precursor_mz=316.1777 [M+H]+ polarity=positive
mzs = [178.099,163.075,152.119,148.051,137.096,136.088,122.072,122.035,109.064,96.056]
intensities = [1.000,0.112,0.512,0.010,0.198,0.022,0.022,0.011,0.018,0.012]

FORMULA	C16H21N5O2
PRECURSOR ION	C16H22N5O2+
SMILES	c1(C(C)(C)C)ccc(NC(=O)Nc2c(C)noc2C2CC2)nn1
INSTRUMENT	Bruker timsTOF Pro 2
COLLISION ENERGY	40 eV
CCS	183.9
